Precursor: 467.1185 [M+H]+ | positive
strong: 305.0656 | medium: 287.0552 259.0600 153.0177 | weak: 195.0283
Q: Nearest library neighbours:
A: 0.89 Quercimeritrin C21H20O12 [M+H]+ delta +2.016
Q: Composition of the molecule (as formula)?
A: C21H22O12
Q: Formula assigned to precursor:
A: C21H23O12+
Q: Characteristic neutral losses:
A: C6H10O5 (an anhydrohexose) to 305.0656, C6H12O6 (a hexose) to 287.0552
Q: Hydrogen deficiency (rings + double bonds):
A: 11
Q: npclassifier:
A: Shikimates and Phenylpropanoids; Flavonoids
Q: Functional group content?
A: ketone, phenol, alcohol, glycoside, benzene ring
Q: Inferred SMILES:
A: OCC1OC(Oc2cc(O)c3c(c2)OC(c2ccc(O)c(O)c2)C(O)C3=O)C(O)C(O)C1O
Q: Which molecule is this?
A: Taxifolin 7-glucoside
Q: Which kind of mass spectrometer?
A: Orbitrap ID-X
Q: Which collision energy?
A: 15% (normalized)
